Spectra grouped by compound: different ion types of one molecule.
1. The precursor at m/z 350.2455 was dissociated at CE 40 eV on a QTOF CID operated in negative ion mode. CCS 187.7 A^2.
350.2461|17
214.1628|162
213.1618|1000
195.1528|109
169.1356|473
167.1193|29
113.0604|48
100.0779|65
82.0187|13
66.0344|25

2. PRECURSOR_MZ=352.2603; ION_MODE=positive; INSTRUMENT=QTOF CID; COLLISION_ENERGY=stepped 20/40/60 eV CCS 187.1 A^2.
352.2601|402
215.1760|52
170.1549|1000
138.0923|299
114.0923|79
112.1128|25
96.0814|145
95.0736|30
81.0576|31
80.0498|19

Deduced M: 351.2528 from 350.2455 as [M-H]-; 351.2530 from 352.2603 as [M+H]+.
FORMULA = C19H33N3O3
FRAGMENTS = from the [M+H]+ precursor, 215.1760 C11H23N2O2+, 170.1549 C10H20NO+, 138.0923 C8H12NO+, 114.0923 C6H12NO+, 96.0814 C6H10N+
SMILES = CCC(NC(=O)C(C(C)C)N1CC(C)OC(C)C1)c1c(C)noc1C
